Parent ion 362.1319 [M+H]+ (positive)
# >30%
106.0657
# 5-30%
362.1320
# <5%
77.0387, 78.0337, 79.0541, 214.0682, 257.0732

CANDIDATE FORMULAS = C21H19N3OS (-0.7 ppm), C18H17F2N3O3 (+2.3 ppm), C11H20N7O5P (-4.8 ppm), C15H19ClF3N5 (-9.6 ppm); 86 CHNOPSFCl formulas within 10 ppm
FORMULA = C18H17F2N3O3
PRECURSOR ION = C18H18F2N3O3+
FRAGMENTS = 257.0732 C11H11F2N2O3+, 106.0657 C7H8N+, 77.0387 C6H5+
SMILES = O=C(NCCc1ccncc1)N1CC2Oc3c(F)ccc(F)c3OC2C1
INSTRUMENT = Bruker timsTOF Pro 2
COLLISION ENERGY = 20/40/60 eV combined
CCS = 173.6
